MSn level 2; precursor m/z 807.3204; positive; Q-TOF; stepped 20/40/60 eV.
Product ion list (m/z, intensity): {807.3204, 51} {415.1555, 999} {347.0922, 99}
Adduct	[2M+Na]+
Neutral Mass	392.1649
Formula	C22H21FN4O2
